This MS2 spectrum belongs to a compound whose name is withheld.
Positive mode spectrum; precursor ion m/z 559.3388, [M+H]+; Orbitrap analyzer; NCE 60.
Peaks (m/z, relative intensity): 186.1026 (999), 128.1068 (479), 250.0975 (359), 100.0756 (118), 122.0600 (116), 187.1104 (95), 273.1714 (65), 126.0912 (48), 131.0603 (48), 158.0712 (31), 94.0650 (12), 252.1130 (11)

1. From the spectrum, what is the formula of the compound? C32H42N6O3
2. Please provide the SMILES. Cc1ccc(CCCO)c(NCc2ccc3nc(NCCCN4CCOCC4)n(Cc4nc(C)ccc4O)c3c2)c1
